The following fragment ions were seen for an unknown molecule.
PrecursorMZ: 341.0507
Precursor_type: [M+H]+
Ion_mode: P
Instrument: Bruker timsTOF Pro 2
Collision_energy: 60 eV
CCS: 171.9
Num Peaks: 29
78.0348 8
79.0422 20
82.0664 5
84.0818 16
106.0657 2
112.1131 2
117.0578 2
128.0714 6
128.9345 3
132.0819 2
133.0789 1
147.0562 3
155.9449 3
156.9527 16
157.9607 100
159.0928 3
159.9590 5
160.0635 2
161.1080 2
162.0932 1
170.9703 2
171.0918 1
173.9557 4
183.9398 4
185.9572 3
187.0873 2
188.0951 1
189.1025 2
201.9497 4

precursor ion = C14H18BrN2O3+
diagnostic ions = 84.0818 = tetrahydropyridinium (piperidine type)
formula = C14H17BrN2O3
smiles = CCOC(=O)C1CCCCN1C(=O)c1ccncc1Br
